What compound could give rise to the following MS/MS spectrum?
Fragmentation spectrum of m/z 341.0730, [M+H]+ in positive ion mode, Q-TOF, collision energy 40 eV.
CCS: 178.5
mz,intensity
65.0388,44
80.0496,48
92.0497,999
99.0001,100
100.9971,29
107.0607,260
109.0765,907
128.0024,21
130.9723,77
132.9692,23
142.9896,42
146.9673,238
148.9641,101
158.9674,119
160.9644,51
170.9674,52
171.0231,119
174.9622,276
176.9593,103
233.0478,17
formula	C15H17ClN2O3S
smiles	CCCOc1ccc(Cl)cc1S(=O)(=O)NCc1ccccn1
